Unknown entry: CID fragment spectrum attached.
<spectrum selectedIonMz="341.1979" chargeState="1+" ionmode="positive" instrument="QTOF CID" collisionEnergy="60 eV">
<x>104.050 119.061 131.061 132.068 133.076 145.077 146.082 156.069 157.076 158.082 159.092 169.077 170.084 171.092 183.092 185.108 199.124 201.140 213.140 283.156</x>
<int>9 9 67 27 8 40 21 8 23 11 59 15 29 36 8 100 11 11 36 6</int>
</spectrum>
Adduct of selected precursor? [M+H]+. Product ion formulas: 185.108 C12H13N2+, 159.092 C10H11N2+, 131.061 C8H7N2+. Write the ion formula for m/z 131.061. C8H7N2+. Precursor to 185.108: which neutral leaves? C7H12N2O2. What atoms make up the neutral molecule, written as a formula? C19H24N4O2. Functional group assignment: methoxy; benzene ring; imidazole. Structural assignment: c1(CCOC)noc(Cn2c(C3CCCCC3)nc3ccccc32)n1.
